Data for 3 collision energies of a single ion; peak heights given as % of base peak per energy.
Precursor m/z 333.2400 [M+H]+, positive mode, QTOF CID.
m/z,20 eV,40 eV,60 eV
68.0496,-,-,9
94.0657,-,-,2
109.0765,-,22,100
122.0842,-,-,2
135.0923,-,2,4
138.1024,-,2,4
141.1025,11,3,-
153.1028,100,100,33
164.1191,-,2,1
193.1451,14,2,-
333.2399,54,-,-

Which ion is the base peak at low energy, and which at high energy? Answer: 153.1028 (C8H13N2O+) and 109.0765 (C6H9N2+), respectively.
Annotated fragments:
193.1451 C10H17N4+; 153.1028 C8H13N2O+; 141.1025 C7H13N2O+; 109.0765 C6H9N2+
Give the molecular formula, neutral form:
C17H28N6O
Write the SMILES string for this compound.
Cc1nn(CCO)c(C)c1CNC1CCc2nc(C(C)C)nn2C1
